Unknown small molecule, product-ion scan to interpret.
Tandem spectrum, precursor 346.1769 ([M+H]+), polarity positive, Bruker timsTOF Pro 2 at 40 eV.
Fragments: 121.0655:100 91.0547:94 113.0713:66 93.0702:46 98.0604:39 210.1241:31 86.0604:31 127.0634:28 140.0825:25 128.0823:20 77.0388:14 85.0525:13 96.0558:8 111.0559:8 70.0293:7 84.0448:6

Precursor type [M+H]+; M(neutral) = 346.1769 - 1.0073 = 345.1696 Da.
Candidate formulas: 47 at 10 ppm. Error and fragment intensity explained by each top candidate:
C11H23N9O2S +0.2 ppm, 100%
C15H24FN3O5 -1.1 ppm, 100%
C18H23N3O4 +2.2 ppm, 100%
C13H24ClN7O2 +4.7 ppm, 100%
C12H24N7O3P +5.2 ppm, 100%
Candidate C18H23N3O4 preferred (+2.2 ppm, RDBE 9); candidates such as C11H23N9O2S achieve the same coverage only with more heteroatom kinds.
Fragments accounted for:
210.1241 C10H16N3O2+, loss of C8H8O2
140.0825 C6H10N3O+, loss of C12H14O3
127.0634 C6H9NO2+, loss of C12H15N2O2
121.0655 C8H9O+, loss of C10H15N3O3
113.0713 C5H9N2O+, loss of C13H15NO3
98.0604 C5H8NO+, loss of C13H16N2O3
93.0702 C7H9+, loss of C11H15N3O4
91.0547 C7H7+, loss of C11H17N3O4
86.0604 C4H8NO+, loss of C14H16N2O3
Substructures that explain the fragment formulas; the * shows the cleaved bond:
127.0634 *CC(=O)N1CCOC(*)C1
121.0655 *COc1ccc(C)cc1
113.0713 *c1noc(C(C)C)n1
93.0702 *c1ccc(C)cc1
Everything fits o1nc(C2CN(C(=O)COc3ccc(C)cc3)CCO2)nc1C(C)C, a C18H23N3O4 molecule.
